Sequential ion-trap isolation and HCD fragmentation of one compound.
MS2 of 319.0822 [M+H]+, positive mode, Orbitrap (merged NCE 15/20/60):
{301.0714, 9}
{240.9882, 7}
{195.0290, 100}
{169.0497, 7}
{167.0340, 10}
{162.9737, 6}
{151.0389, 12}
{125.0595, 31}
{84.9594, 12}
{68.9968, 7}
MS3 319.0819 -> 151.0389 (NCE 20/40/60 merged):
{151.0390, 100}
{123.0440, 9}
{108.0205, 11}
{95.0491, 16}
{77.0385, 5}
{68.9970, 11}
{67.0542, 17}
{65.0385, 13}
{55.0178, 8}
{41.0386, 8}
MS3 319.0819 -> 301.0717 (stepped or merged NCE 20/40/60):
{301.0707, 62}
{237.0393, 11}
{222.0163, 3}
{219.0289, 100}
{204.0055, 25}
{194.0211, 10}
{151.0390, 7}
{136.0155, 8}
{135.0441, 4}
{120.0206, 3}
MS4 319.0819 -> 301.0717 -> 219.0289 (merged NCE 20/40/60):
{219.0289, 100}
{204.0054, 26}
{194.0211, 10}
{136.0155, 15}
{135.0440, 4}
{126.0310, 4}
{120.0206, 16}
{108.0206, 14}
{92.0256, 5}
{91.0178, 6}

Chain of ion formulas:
C16H15O7+ -(C8H8O4)-> C8H7O3+
C16H15O7+ -(H2O)-> C16H13O6+
From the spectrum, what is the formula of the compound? C16H14O7
Natural-product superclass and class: Polyketides / Aromatic polyketides / Benzophenones
Can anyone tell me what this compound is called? methyl 2-(2,6-dihydroxy-4-methylbenzoyl)-3,5-dihydroxybenzoate
Structure, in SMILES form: COC(=O)c1cc(O)cc(O)c1C(=O)c1c(O)cc(C)cc1O
Found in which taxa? Aspergillus wentii
